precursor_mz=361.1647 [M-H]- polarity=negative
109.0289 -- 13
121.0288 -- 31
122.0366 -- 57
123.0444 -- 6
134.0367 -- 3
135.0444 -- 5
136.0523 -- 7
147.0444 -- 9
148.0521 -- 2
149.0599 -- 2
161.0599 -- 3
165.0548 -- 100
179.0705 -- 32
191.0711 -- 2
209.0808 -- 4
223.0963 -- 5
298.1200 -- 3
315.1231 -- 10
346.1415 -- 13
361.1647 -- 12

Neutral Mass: 362.1729
Formula: C20H26O6
Class: Lignans, neolignans and related compounds / Dibenzylbutane lignans
Np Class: Shikimates and Phenylpropanoids > Lignans > Dibenzylbutane lignans
Name: Secoisolariciresinol
Smiles: COc1cc(CC(CO)C(CO)Cc2ccc(O)c(OC)c2)ccc1O
Reported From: Vitis vinifera, Taxus wallichiana and 62 more
Instrument: Orbitrap ID-X
Collision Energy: 45% (normalized)
